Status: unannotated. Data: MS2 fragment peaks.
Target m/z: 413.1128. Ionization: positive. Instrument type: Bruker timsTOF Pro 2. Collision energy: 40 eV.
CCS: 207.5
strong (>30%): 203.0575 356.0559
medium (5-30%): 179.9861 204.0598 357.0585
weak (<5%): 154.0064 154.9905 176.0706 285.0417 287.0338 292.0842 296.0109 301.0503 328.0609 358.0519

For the [M+H]+ case the neutral comes to 413.1128 - 1.0073 = 412.1055 Da.
Elemental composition C19H17ClN6O3 (+1.1 ppm, RDBE 14), picked from 244 formulas within 10 ppm.
Identify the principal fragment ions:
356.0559 C16H11ClN5O3+, loss of C3H7N
179.9861 C8H3ClNO2+, loss of C11H15N5O
154.0064 C7H5ClNO+, loss of C12H13N5O2
Annotated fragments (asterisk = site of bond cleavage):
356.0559 *C(=O)c1cc(NC(=O)c2cnn(-c3ccc(=O)[nH]n3)c2C)ccc1Cl
179.9861 *C(=O)Nc1ccc(Cl)c(C(*)=O)c1
Formula C19H17ClN6O3 - structure n1[nH]c(=O)ccc1-n1ncc(C(=O)Nc2ccc(Cl)c(C(=O)NC3CC3)c2)c1C.
